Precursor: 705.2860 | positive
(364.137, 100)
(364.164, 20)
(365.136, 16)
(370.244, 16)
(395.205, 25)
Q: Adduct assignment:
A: [2M+Na]+
Q: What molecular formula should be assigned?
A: C17H19N5O3
Q: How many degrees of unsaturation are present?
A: 11
Q: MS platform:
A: Bruker timsTOF Pro 2
Q: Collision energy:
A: 40 eV
Q: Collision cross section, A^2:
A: 260.7
